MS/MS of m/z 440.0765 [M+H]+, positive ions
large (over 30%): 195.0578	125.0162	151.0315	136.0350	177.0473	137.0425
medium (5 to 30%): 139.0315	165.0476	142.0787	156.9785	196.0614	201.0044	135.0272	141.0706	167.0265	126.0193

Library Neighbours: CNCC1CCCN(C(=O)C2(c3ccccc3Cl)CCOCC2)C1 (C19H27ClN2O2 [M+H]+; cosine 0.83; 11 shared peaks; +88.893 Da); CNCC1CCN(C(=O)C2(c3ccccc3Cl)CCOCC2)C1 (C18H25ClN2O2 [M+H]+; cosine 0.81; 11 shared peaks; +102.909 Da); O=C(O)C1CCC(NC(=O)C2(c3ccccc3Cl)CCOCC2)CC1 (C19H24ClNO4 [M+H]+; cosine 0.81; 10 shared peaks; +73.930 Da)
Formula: C20H22ClNO4S2
Precursor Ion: C20H23ClNO4S2+
Smiles: CC1CC(NC(=O)C2(c3ccccc3Cl)CCOCC2)c2ccsc2S1(=O)=O
Instrument: Bruker timsTOF Pro 2
Collision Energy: 40 eV
Ccs: 187.9
